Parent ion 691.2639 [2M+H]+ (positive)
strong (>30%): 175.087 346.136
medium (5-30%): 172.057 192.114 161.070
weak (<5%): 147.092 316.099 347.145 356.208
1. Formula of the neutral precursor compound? C18H17F2N3O2
2. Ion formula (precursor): C36H35F4N6O4+
3. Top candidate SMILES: CN1C(=O)CC(NC(=O)Cc2c(F)cccc2F)C1c1cccnc1
4. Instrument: Bruker timsTOF Pro 2
5. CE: 60 eV
6. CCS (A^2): 256.6
